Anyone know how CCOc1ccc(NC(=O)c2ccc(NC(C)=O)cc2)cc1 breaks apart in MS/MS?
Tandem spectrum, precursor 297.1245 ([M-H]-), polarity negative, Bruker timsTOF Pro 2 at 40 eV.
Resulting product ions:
{"mass": [133.053, 134.025, 107.038, 268.086, 253.062, 161.048, 106.030, 92.051, 118.030, 267.076, 78.035], "height": [1.00, 0.92, 0.35, 0.24, 0.18, 0.11, 0.08, 0.07, 0.06, 0.04, 0.02], "ann": ["C8H7NO-", "C7H4NO2-", "C6H5NO-", "C15H12N2O3-", "C14H9N2O3-", "C9H7NO2-", "C6H4NO-", "C6H6N-", "C7H4NO-", "C15H11N2O3-", "C5H4N-"]}
Collision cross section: 182.0
